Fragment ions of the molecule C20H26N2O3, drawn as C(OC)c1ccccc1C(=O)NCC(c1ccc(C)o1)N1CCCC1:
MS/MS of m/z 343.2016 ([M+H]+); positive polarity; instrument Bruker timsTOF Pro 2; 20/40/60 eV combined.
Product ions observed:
- 149.060; 100 C9H9O2+
- 240.103; 30 C15H14NO2+
- 272.129; 26 C16H18NO3+
- 95.049; 21 C6H7O+
- 91.055; 19 C7H7+
- 198.092; 17 C13H12NO+
- 119.050; 17 C8H7O+
- 196.076; 5 C13H10NO+
- 183.068; 5
- 197.084; 5 C13H11NO+
- 158.061; 4 C10H8NO+
- 222.092; 4 C15H12NO+
- 134.061; 4 C8H8NO+
- 168.081; 3
- 77.039; 3 C6H5+
- 182.061; 3
CCS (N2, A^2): 183.6
